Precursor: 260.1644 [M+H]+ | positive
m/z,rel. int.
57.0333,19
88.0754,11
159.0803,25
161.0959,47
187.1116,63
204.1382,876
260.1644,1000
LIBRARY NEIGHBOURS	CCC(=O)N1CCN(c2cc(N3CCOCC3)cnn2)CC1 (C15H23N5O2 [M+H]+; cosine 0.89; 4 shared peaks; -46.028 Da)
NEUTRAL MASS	259.1572
FORMULA	C16H21NO2
FRAGMENTS	204.1382 C13H18NO+; 187.1116 C13H15O+; 161.0959 C11H13O+
GROUPS	amide; benzene ring
NAME	Ramelteon
SMILES	CCC(=O)NCCC1CCc2ccc3c(c21)CCO3
INSTRUMENT	Orbitrap ID-X
COLLISION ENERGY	NCE 15
